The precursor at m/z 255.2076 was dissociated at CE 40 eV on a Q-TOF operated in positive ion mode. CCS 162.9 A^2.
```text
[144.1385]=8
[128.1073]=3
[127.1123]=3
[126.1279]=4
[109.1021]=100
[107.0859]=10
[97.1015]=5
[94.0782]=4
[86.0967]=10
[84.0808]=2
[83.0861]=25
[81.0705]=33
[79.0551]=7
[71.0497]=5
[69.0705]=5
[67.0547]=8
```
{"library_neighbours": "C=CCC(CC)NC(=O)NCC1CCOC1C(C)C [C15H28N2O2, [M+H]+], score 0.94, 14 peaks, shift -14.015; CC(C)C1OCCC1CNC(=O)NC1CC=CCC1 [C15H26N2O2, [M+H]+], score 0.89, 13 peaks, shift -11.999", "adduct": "[M+H]+", "candidate_formulas": "C14H26N2O2 (+3.5 ppm), C7H23FN8O (+9.6 ppm)", "formula": "C14H26N2O2", "fragments": "109.1021 C8H13+; 83.0861 C6H11+; 81.0705 C6H9+", "name": "3-[(2-methylcyclopropyl)methyl]-1-{[(2R,3R)-2-(propan-2-yl)oxolan-3-yl]methyl}urea", "smiles": "CC(C)C1OCCC1CNC(=O)NCC1CC1C"}
